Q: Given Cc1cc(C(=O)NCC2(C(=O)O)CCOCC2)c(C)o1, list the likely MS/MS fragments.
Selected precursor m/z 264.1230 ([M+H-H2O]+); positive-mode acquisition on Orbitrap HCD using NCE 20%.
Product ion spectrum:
        mass/charge  relative abundance                 ion
           264.1227                12.4          C14H18NO4+
           236.1280                13.6          C13H18NO3+
           206.1170                 3.9          C12H16NO2+
           179.0345                 3.1             C9H7O4+
           123.0436               100.0             C7H7O2+
            97.0644                11.6              C6H9O+
            96.0804                 2.8             C6H10N+
            85.0645                 3.6              C5H9O+
            81.0168                 2.8
